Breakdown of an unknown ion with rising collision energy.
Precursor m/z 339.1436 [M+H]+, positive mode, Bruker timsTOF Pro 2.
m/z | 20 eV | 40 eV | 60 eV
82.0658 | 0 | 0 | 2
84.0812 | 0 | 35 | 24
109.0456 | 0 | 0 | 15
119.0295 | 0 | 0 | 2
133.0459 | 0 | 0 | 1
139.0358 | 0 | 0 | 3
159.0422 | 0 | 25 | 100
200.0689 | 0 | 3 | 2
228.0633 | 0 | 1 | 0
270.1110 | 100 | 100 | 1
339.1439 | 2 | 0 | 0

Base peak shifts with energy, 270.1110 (C14H15F3NO+) first, then 159.0422 (C8H6F3+) at the top of the ramp.
What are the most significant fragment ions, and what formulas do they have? 270.1110 C14H15F3NO+, 159.0422 C8H6F3+, 84.0812 C5H10N+. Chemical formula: C16H17F3N4O. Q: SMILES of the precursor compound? O=C(Cc1cccc(C(F)(F)F)c1)N1CCCC1Cn1ccnn1. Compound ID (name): 1-[(2S)-2-[(1H-1,2,3-triazol-1-yl)methyl]pyrrolidin-1-yl]-2-[3-(trifluoromethyl)phenyl]ethan-1-one.
